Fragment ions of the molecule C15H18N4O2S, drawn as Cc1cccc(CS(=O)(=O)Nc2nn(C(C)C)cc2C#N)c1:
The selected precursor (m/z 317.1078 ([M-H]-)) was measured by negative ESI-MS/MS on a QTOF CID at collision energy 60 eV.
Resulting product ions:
90.0092 : 1.00
91.0171 : 0.19
92.0251 : 0.04
105.0458 : 0.02
106.0281 : 0.16
106.0406 : 0.36
116.0267 : 0.02
133.0525 : 0.32
Ion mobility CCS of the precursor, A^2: 178.2
